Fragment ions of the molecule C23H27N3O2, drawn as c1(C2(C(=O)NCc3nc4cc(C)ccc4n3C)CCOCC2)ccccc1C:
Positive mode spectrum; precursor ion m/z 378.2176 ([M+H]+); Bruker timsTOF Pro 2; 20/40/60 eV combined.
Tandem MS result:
big peaks (>30%): 159.092,378.219. mid-size peaks (5-30%): 105.070,117.069,119.086,131.086,145.102,157.102.
CCS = 195.7
